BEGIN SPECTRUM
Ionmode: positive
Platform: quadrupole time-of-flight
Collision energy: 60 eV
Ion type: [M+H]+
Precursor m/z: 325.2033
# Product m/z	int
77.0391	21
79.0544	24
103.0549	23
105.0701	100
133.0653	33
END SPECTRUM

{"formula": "C19H24N4O", "smiles": "Cc1ccc(C(=O)N2CCC(c3n[nH]c(C4CC4)n3)CC2)c(C)c1"}
